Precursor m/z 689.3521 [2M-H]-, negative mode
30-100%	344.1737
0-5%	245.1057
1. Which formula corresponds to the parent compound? C17H23N5O3
2. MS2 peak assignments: 344.1737 C17H22N5O3-
3. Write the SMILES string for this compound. C1CCN(C(=O)C2(O)CCCN(Cc3cc(=O)n4nccc4[nH]3)C2)C1
4. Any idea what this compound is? 5-{[3-hydroxy-3-(pyrrolidine-1-carbonyl)piperidin-1-yl]methyl}-4H,7H-pyrazolo[1,5-a]pyrimidin-7-one
5. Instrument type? Bruker timsTOF Pro 2
6. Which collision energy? 40 eV
7. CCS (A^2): 258.2
